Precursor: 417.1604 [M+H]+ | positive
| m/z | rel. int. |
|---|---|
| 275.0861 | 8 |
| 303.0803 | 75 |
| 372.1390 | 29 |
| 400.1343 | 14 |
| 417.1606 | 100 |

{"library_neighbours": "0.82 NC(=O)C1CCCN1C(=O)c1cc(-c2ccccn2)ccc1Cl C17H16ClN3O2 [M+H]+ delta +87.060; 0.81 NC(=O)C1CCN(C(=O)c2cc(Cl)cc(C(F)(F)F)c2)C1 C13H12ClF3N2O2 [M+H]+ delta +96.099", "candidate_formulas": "C20H30ClO5P (+2.8 ppm), C20H24N4O4S (+3.1 ppm), C18H26F2N4OS2 (+3.6 ppm); 169 CHNOPSFCl formulas within 10 ppm", "formula": "C20H24N4O4S", "fragments": "400.1343 C20H22N3O4S+, 372.1390 C19H22N3O3S+, 303.0803 C15H15N2O3S+", "neutral_losses": "H3N (ammonia) to 400.1343; CH3NO (formamide (or NH3 + CO)) to 372.1390", "groups": "amide; piperidine; pyrrolidine; furan; thiazole", "name": "1-{1-[2-(5-methylfuran-2-yl)-1,3-thiazole-4-carbonyl]piperidine-4-carbonyl}pyrrolidine-2-carboxamide", "smiles": "Cc1ccc(-c2nc(C(=O)N3CCC(C(=O)N4CCCC4C(N)=O)CC3)cs2)o1", "instrument": "Bruker timsTOF Pro 2", "collision_energy": "20 eV", "ccs": "190.2"}
